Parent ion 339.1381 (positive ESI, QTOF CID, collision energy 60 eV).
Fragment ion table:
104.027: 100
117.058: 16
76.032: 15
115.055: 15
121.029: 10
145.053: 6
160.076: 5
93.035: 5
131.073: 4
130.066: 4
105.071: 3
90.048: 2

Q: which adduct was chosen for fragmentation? [M+H]+. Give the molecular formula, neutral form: C16H22N2O4S. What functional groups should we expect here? amide, sulfonamide, benzene ring. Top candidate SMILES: c1cc(C(=O)N2CCCOC(C)C2)ccc1S(=O)(=O)NC1CC1.
